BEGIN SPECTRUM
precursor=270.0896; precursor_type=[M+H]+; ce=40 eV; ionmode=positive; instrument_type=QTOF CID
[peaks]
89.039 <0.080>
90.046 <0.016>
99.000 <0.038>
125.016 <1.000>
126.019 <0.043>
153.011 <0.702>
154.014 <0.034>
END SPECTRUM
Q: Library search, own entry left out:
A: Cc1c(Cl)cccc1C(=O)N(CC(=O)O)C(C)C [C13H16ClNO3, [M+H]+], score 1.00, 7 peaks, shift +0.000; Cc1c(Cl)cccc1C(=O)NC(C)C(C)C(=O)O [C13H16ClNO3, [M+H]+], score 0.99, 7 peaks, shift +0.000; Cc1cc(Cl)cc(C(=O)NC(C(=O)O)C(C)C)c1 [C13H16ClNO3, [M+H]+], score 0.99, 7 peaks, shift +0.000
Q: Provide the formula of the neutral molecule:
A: C13H16ClNO3
Q: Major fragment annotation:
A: 153.011 C8H6ClO+, 125.016 C7H6Cl+, 89.039 C7H5+
Q: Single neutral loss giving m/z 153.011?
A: C5H11NO2
Q: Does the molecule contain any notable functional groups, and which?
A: carboxylic acid, amide, benzene ring, aryl chloride
Q: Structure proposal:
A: CCC(C(=O)O)N(C)C(=O)c1cccc(Cl)c1C
Q: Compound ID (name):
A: 2-[1-(3-chloro-2-methylphenyl)-N-methylformamido]butanoic acid
